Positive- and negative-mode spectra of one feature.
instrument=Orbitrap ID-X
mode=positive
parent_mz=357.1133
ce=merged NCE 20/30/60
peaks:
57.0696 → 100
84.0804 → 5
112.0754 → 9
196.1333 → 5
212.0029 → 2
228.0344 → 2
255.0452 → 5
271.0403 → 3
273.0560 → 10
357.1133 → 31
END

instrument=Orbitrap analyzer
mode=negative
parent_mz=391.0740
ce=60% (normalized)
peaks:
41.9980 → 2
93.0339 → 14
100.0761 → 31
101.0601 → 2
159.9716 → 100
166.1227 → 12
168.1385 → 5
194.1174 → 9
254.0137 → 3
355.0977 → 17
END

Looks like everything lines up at 356.1060 from 357.1133 as [M+H]+, 356.1046 from 391.0740 as [M+Cl]- neutral.
{"formula": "C17H22Cl2N2O2", "fragments": "from the [M+Cl]- precursor, 355.0977 C17H21Cl2N2O2-, 166.1227 C10H16NO-, 159.9716 C6H4Cl2N-, 100.0761 C5H10NO-, 93.0339 C6H5O-", "smiles": "C(=O)(N1CCC(C(=O)Nc2ccc(Cl)c(Cl)c2)CC1)C(C)(C)C", "name": "N-(3,4-dichlorophenyl)-1-(2,2-dimethylpropanoyl)piperidine-4-carboxamide"}
